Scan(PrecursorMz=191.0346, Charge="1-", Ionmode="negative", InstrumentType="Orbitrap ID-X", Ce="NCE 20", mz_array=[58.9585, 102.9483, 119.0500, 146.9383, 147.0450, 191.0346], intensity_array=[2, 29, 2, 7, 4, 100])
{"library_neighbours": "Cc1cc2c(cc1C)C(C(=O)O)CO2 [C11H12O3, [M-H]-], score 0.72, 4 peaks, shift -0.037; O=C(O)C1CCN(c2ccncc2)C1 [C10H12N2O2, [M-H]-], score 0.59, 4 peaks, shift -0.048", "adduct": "[M-H]-", "candidate_formulas": "C8H10F2OS (-0.9 ppm), C10H8O4 (-2.0 ppm), C5H9ClN4O2 (+2.5 ppm); 4 CHNOPSFCl formulas within 5 ppm", "formula": "C10H8O4", "fragments": "147.0450 C9H7O2-", "name": "4-Methylesculetin", "smiles": "c1c(O)c(O)cc2c(C)cc(=O)oc12"}
